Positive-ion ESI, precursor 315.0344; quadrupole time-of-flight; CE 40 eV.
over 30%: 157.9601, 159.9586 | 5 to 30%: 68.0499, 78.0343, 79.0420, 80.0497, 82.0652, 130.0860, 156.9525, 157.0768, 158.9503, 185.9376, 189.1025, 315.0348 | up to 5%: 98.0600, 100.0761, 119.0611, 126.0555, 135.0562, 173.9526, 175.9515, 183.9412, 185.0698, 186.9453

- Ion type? [M+H]+
- Monoisotopic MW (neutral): 314.0266
- What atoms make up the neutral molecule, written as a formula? C12H15BrN2O3
- To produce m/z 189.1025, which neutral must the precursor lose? CH3BrO2
- Predicted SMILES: COC1CC(CO)N(C(=O)c2ccncc2Br)C1
